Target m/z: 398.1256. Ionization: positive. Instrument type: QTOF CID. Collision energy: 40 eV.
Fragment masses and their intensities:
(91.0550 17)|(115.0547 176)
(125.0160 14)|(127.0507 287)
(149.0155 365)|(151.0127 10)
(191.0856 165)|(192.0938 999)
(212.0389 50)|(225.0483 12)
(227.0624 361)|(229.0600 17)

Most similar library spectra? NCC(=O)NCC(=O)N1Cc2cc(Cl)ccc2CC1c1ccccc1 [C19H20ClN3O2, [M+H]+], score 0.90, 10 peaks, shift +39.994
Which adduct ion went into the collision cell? [M+H]+
Formula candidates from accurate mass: C11H26ClFN3O7P (+0.6 ppm), C21H20ClN3O3 (-2.5 ppm), C14H19N7O5S (+3.7 ppm), C13H18F3N5O6 (-6.5 ppm), C10H21FN9O3PS (-6.7 ppm); 153 CHNOPSFCl formulas within 10 ppm
Suggest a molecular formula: C21H20ClN3O3
Fragmentation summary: 227.0624 C15H12Cl+, 192.0938 C15H12+, 149.0155 C9H6Cl+
Inferred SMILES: c1ccc(C2Cc3ccc(Cl)cc3CN2C(=O)CN2CC(=O)N(C)C2=O)cc1
Identity: 1-[2-(7-chloro-3-phenyl-1,2,3,4-tetrahydroisoquinolin-2-yl)-2-oxoethyl]-3-methylimidazolidine-2,4-dione
